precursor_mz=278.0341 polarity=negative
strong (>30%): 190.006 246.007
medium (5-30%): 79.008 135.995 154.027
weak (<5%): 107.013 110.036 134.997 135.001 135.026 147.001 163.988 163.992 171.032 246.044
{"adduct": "[M-H]-", "formula": "C12H10ClN3O3", "groups": "ester; amide; methoxy; benzene ring; pyrazole; aryl chloride", "smiles": "COC(=O)c1n[nH]cc1NC(=O)c1cccc(Cl)c1", "instrument": "Bruker timsTOF Pro 2", "collision_energy": "40 eV", "ccs": "164.1"}
